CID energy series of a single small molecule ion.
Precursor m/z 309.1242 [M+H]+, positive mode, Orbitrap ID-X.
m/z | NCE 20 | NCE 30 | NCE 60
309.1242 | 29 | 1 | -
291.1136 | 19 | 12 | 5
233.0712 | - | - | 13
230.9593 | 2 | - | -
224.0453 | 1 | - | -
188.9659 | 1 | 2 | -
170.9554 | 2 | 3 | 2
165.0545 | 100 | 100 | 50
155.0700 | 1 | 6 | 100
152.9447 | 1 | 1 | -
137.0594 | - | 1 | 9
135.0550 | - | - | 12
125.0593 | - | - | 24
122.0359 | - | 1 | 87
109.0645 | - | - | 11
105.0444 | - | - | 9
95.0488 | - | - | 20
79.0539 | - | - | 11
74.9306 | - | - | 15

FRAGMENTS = 291.1136 C18H15N2O2+; 233.0712 C15H9N2O+; 165.0545 C9H9O3+; 125.0593 C7H9O2+; 122.0359 C7H6O2+; 109.0645 C7H9O+; 95.0488 C6H7O+; 79.0539 C6H7+
FORMULA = C18H16N2O3
SMILES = COc1cc(OC)cc(C(=O)Nc2cccc3cccnc23)c1
NAME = 3,5-dimethoxy-N-(8-quinolinyl)benzamide
